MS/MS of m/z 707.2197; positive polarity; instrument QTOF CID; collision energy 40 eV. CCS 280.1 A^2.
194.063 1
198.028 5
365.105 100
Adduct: [2M+Na]+
Formula: C17H18N4O2S
Rdbe: 11
Smiles: Cn1ccc(-c2cc(C(=O)N3CCC(c4ccsc4)CC3)no2)n1
